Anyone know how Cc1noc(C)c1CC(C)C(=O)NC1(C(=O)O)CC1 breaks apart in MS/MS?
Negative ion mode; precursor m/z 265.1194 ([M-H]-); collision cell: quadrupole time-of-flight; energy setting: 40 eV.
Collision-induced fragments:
m=93.034;h=0.05|m=96.045;h=0.16|m=97.066;h=0.39|m=100.040;h=1.00|m=109.068;h=0.05|m=111.082;h=0.03|m=112.078;h=0.10|m=120.083;h=0.14|m=122.060;h=0.16|m=138.094;h=0.02|m=152.073;h=0.05
CCS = 168.8
